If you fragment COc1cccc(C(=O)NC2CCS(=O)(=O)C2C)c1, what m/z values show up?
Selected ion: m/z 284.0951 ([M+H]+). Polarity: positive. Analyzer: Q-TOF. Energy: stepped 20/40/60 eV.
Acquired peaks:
77.0391	245	C6H5+
92.0260	159	C6H4O+
107.0495	244	C7H7O+
135.0449	999	C8H7O2+
CCS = 165.2
